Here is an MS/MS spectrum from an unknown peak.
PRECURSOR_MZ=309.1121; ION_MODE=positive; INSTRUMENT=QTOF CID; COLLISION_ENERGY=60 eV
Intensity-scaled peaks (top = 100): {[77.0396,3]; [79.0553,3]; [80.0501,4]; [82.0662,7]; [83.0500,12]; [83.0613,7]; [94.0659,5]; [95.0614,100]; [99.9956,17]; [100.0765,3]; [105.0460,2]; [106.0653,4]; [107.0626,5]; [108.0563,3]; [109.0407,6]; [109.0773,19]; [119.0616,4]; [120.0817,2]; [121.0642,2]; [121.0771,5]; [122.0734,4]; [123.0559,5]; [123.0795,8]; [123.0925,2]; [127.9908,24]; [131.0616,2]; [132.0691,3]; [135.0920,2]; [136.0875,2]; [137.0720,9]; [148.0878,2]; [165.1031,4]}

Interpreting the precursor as [M+H]+ gives M = 309.1121 - 1.0073, i.e. 308.1048 Da.
Mass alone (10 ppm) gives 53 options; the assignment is C14H17ClN4O2, error +2.7 ppm, RDBE 8.
Sub-formulas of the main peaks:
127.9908 C5H3ClNO+, loss of C9H15N3O
109.0773 C6H9N2+, loss of C8H9ClN2O2
99.9956 C4H3ClN+, loss of C10H15N3O2
95.0614 C5H7N2+, loss of C9H11ClN2O2
83.0613 C4H7N2+, loss of C10H11ClN2O2
83.0500 C5H7O+, loss of C9H11ClN4O
82.0662 C5H8N+, loss of C9H10ClN3O2
Structural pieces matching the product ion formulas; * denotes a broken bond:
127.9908 *C(=O)c1cc(Cl)c[nH]1
99.9956 *c1cc(Cl)c[nH]1
95.0614 *C(*)c1cnn(C)c1
83.0613 *c1cnn(C)c1
The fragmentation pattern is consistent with Cn1cc(C2OCCCC2NC(=O)c2cc(Cl)c[nH]2)cn1, formula C14H17ClN4O2.
